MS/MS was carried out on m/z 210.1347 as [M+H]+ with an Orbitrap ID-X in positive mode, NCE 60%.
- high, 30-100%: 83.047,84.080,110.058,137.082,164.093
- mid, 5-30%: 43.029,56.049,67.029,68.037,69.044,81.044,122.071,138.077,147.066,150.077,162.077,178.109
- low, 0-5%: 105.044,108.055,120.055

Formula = C9H15N5O
Groups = aniline nitrogen, piperidine, pyrimidine
Smiles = N=c1nc(N2CCCCC2)cc(N)n1O
Name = minoxidil
